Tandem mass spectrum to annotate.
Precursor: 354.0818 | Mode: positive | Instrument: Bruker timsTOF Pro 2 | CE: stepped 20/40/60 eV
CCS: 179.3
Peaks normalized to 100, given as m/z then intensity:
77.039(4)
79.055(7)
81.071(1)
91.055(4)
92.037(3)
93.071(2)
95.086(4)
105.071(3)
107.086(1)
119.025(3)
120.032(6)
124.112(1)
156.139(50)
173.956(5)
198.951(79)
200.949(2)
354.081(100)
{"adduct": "[M+H]+", "formula": "C15H20BrN3O2", "smiles": "COCC1(C2CCC2)CN(C(=O)Nc2ccncc2Br)C1"}
